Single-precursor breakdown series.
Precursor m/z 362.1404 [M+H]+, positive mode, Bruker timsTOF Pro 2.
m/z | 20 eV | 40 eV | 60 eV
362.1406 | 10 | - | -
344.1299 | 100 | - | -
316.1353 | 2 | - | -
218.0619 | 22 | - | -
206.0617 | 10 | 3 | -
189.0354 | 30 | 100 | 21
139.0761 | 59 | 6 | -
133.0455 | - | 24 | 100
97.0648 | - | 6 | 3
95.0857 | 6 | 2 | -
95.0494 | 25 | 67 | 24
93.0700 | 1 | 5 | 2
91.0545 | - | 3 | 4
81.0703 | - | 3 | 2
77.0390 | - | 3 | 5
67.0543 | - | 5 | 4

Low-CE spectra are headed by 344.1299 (C19H19FNO4+); high-CE spectra are headed by 133.0455 (C9H6F+).
Empirical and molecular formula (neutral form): C19H20FNO5
What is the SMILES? o1c(C(=O)NCC(C(=O)O)C2CCOCC2)ccc1-c1ccc(F)cc1
